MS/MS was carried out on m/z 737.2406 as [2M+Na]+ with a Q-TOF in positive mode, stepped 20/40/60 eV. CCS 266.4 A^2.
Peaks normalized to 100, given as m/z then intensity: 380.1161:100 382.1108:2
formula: C17H19N5O2S
